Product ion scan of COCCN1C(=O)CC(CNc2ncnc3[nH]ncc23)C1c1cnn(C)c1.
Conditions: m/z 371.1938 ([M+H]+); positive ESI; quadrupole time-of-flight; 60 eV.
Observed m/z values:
above 30% of base peak	148.0624 [C6H6N5+]
5-30%	93.0450 [C5H5N2+]; 94.0657 [C6H8N+]; 95.0606 [C5H7N2+]; 119.0356 [C5H3N4+]; 121.0516 [C5H5N4+]; 121.0765 [C7H9N2+]; 133.0766 [C8H9N2+]
